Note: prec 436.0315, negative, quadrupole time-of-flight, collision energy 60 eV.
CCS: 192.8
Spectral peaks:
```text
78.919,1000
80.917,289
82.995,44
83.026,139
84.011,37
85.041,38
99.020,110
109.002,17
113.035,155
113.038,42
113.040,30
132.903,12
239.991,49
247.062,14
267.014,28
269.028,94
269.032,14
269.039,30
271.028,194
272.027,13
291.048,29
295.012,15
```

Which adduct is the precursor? [M-H]-. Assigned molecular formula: C18H20BrN3O3S. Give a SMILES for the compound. CCC(NC(=O)CNC(=O)CNC(=O)c1cccs1)c1ccc(Br)cc1. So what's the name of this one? N-({[1-(4-bromophenyl)propyl]carbamoyl}methyl)-2-[(thiophen-2-yl)formamido]acetamide.
